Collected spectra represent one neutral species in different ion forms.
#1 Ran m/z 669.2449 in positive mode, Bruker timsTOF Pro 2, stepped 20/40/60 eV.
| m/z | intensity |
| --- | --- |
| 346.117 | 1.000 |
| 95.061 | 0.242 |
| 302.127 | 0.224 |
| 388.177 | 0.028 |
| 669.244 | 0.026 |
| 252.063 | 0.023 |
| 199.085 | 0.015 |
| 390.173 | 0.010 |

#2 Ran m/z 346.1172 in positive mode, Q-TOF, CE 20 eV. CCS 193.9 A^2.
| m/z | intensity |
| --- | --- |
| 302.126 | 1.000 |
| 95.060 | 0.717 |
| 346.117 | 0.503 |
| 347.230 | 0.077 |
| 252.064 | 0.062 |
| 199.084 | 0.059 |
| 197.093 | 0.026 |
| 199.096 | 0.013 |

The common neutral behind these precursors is 323.1278 from 669.2449 as [2M+Na]+, 323.1280 from 346.1172 as [M+Na]+.
formula	C18H17N3O3
fragments	from the [M+Na]+ precursor, 302.126 C17H17N3NaO+, 252.064 C13H11NNaO3+, 95.060 C5H7N2+
smiles	Cn1cc(COC(=O)c2nc(-c3ccccc3)oc2C2CC2)cn1
name	(1-methyl-1H-pyrazol-4-yl)methyl 5-cyclopropyl-2-phenyl-1,3-oxazole-4-carboxylate
